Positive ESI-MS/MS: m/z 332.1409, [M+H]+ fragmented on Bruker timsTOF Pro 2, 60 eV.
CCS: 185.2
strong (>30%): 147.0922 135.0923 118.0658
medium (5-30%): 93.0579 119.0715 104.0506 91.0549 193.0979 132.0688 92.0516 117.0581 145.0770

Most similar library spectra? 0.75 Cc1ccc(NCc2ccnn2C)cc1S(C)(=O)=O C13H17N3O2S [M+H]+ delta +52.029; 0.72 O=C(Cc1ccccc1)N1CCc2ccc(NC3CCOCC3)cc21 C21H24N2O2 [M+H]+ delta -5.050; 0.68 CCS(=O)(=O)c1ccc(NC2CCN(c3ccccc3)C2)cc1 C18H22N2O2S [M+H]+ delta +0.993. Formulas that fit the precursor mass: C17H18FN3O3 (+1.2 ppm), C14H23Cl2N5 (+1.7 ppm), C13H27Cl2NO4 (+5.8 ppm); 55 CHNOPSFCl formulas within 10 ppm. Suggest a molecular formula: C17H18FN3O3. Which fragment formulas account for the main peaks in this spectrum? 147.0922 C9H11N2+. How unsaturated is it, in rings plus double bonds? 10. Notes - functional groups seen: amide, alcohol, aniline nitrogen, benzene ring, aryl fluoride. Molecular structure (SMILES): CC(Nc1cccc(NC(=O)CO)c1)C(=O)Nc1cccc(F)c1.
